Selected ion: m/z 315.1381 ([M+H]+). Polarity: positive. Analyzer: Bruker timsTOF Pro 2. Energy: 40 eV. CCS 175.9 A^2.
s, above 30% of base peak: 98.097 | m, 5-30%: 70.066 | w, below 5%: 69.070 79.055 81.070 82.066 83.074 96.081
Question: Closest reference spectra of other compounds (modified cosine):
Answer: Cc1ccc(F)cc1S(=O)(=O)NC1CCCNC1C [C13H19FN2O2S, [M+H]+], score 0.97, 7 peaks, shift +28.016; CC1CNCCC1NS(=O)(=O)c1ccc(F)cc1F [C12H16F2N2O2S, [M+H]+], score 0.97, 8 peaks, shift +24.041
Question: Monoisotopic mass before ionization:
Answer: 314.1300
Question: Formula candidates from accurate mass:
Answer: C14H22N2O4S (+2.5 ppm), C13H24ClFO5 (+3.8 ppm), C12H19FN6OS (-5.4 ppm), C15H15FN6O (+5.4 ppm); 47 CHNOPSFCl formulas within 10 ppm
Question: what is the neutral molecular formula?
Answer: C14H22N2O4S
Question: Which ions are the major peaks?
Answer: 98.097 C6H12N+, 83.074 C5H9N+, 70.066 C4H8N+
Question: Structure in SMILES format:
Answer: COc1cc(OC)cc(S(=O)(=O)NC2CCCNC2C)c1
